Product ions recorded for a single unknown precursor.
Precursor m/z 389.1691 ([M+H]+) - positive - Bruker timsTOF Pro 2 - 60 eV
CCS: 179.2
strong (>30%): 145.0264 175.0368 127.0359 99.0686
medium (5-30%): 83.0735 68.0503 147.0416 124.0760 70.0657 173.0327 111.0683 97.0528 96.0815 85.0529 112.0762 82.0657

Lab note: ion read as [M+H]+, so M = 389.1691 - 1.0073 = 388.1618 Da.
108 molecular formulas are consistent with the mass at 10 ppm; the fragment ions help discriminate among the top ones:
C18H23F3N2O4 +2.1 ppm, 100%
C16H25F5N2OS +2.7 ppm, 96%
C14H22F2N8OS +3.3 ppm, 96%
The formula C18H23F3N2O4 best accounts for the observed fragments, at +2.1 ppm and RDBE 7.
Assign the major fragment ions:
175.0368 C8H6F3O+, loss of C10H18N2O3
147.0416 C7H6F3+, loss of C11H18N2O4
145.0264 C7H4F3+, loss of C11H20N2O4
127.0359 C7H5F2+, loss of C11H19FN2O4
124.0760 C7H10NO+, loss of C11H14F3NO3
99.0686 C5H9NO+, loss of C13H15F3NO3
83.0735 C5H9N+, loss of C13H15F3NO4
70.0657 C4H8N+, loss of C14H16F3NO4
68.0503 C4H6N+, loss of C14H18F3NO4
ID: CCOC(=O)CN1CCCN(C(=O)COc2cccc(C(F)(F)F)c2)CC1  FORMULA: C18H23F3N2O4
